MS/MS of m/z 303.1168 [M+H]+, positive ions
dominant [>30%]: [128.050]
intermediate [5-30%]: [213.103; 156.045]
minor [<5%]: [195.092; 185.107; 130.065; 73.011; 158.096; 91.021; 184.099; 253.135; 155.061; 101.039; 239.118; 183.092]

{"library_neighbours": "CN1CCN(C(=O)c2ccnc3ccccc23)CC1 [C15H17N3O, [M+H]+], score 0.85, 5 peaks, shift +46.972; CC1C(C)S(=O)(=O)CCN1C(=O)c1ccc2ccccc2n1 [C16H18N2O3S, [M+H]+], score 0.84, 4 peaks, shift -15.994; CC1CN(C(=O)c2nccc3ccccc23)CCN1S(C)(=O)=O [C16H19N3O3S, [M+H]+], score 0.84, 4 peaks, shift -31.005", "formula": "C16H18N2O2S", "smiles": "CC1CN(C(=O)c2nccc3ccccc23)CC(C)S1=O", "instrument": "Bruker timsTOF Pro 2", "collision_energy": "40 eV", "ccs": "163.6"}
